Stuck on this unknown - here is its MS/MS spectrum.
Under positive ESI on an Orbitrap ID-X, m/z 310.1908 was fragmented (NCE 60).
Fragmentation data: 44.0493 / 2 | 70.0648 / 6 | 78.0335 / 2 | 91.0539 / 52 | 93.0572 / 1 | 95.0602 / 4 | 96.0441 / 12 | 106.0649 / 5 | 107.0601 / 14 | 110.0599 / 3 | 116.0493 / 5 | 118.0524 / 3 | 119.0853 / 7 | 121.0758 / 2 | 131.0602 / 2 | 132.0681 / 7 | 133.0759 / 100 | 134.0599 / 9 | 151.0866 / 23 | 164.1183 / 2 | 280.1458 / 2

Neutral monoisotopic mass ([M+H]+): 310.1908 - 1.0073 = 309.1835 Da
The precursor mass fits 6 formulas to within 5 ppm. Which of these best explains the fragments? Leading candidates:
C9H21F2N9O -0.6 ppm, 15%
C19H23N3O -1.9 ppm, 99%
C11H25ClFN7 -2.8 ppm, 16%
C12H20FN9 +3.1 ppm, 81%
Evidence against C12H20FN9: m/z 151.0866 is matched only by C8H11N2O+ from C19H23N3O.
Consensus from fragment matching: C19H23N3O (-1.9 ppm error, RDBE 10).
So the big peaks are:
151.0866 C8H11N2O+, loss of C11H13N
134.0599 C8H8NO+, loss of C11H16N2
133.0759 C8H9N2+, loss of C11H15NO
132.0681 C8H8N2+, loss of C11H16NO
107.0601 C6H7N2+, loss of C13H17NO
96.0441 C5H6NO+, loss of C14H18N2
91.0539 C7H7+, loss of C12H17N3O; benzyl/tropylium
What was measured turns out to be CCC(C(=O)N(C)C1CN(c2ccccn2)C1)c1ccccc1, i.e. C19H23N3O.
